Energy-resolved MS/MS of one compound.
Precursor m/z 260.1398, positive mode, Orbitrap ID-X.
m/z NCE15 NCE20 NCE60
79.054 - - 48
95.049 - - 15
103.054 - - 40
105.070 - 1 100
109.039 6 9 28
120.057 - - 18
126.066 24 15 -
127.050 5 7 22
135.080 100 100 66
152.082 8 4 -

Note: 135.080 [C9H11O+] is the top peak at low CE, replaced by 105.070 [C8H9+] once the energy is high.
Adduct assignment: [M+H]+. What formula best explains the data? C14H17N3O2. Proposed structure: COc1ccc(C(C)NC(=O)c2ccn(C)n2)cc1.
